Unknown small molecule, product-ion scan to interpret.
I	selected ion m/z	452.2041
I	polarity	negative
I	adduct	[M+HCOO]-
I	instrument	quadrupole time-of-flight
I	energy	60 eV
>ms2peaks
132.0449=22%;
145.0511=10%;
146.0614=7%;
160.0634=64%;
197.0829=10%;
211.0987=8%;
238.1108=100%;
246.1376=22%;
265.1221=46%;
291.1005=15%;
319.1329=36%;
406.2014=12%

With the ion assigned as [M+HCOO]-, the free molecule has mass 452.2041 - 44.9982 = 407.2059.
Got 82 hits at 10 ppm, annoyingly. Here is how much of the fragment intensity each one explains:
C16H25F4N7O +0.6 ppm, 91%
C18H31F2N3O3S +1.2 ppm, 100%
C21H25N7O2 -2.6 ppm, 100%
C19H24F3N7 +3.4 ppm, 100%
C18H34NO7P -3.4 ppm, 92%
The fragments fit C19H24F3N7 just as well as C21H25N7O2, but the true formula is C21H25N7O2 (-2.6 ppm, RDBE 13).
Peak-by-peak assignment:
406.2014 C21H24N7O2-, loss of formic acid from the adduct (CH2O2)
291.1005 C15H11N6O-, loss of C7H15NO3
238.1108 C13H12N5-, loss of C9H14N2O4
211.0987 C12H11N4-, loss of C10H15N3O4
197.0829 C11H9N4-, loss of C11H17N3O4
160.0634 C7H6N5-, loss of C15H20N2O4
146.0614 C9H8NO-, loss of C13H18N6O3
132.0449 C8H6NO-, loss of C14H20N6O3
Product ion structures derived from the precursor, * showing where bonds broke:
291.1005 *C(=O)Nc1cccc(CNc2cncc(-n3cccn3)n2)c1
197.0829 *Nc1cccc(CNc2cncc(*)n2)c1
160.0634 *Nc1cncc(-n2cccn2)n1
Solution: 3-(morpholin-4-yl)-N-[3-({[6-(1H-pyrazol-1-yl)pyrazin-2-yl]amino}methyl)phenyl]propanamide (C21H25N7O2), SMILES O=C(CCN1CCOCC1)Nc1cccc(CNc2cncc(-n3cccn3)n2)c1.
